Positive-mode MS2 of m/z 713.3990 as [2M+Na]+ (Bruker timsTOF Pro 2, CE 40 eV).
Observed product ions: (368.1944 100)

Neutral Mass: 345.2052
Formula: C19H27N3O3
